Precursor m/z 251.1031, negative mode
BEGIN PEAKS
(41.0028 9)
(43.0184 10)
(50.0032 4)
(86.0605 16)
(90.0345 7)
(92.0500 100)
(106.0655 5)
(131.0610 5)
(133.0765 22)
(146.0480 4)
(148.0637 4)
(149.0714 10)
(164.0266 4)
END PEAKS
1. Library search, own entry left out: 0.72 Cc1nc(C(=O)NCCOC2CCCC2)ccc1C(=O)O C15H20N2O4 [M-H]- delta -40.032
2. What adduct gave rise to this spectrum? [M-H]-
3. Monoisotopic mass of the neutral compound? 252.1110
4. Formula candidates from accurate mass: C10H18F2N2OS (-1.6 ppm), C12H16N2O4 (-2.5 ppm), C12H19ClF2O (+4.5 ppm); 6 CHNOPSFCl formulas within 5 ppm
5. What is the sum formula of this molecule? C12H16N2O4
6. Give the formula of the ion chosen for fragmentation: C12H15N2O4-
7. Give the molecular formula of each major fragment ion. 149.0714 C8H9N2O-, 133.0765 C8H9N2-, 92.0500 C6H6N-, 86.0605 C4H8NO-, 43.0184 C2H3O-
8. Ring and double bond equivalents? 6
9. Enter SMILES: Cc1nc(C(=O)N(C)CC(C)O)ccc1C(=O)O
10. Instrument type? Orbitrap ID-X
11. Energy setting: NCE 60%
